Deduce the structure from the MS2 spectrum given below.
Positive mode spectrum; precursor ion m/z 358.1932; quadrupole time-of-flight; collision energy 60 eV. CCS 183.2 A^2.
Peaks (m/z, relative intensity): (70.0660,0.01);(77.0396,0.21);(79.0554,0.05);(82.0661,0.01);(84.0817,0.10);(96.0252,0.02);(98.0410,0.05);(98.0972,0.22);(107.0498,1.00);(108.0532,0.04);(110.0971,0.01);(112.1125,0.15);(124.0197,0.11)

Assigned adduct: [M+H]+. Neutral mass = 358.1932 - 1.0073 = 357.1859 Da.
Taking C20H24FN3O2 from the 48 candidates at 10 ppm (+1.9 ppm error, RDBE 10).
Interpretation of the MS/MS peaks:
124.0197 C6H3FNO+, loss of C14H22N2O
112.1125 C7H14N+, loss of C13H11FN2O2
98.0972 C6H12N+, loss of C14H13FN2O2
98.0410 C5H5FN+, loss of C15H20N2O2
84.0817 C5H10N+, loss of C15H15FN2O2
The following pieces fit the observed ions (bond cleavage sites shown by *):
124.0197 *C(=O)c1ccncc1F
112.1125 *CC1CCCN1CC
98.0972 *C1CCCN1CC
98.0410 *c1ccncc1F
The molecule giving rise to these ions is CCN1CCCC1CN(Cc1ccc(O)cc1)C(=O)c1ccncc1F (C20H24FN3O2).
